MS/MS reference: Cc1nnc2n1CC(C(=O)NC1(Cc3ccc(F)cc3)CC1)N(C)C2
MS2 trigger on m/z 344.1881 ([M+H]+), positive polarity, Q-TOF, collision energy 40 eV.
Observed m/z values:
strong (>30%): 151.099
medium (5-30%): 344.189 [C18H23FN5O+] 179.094 [C8H11N4O+] 166.104 [C10H13FN+] 149.078 [C10H10F+] 125.083 123.092 110.072 109.046 [C7H6F+] 96.056 [C4H6N3+] 84.056 [C3H6N3+] 82.066 [C5H8N+]
weak (<5%): 190.103 [C12H13FN+] 153.114 134.072 122.072
Collision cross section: 175.1
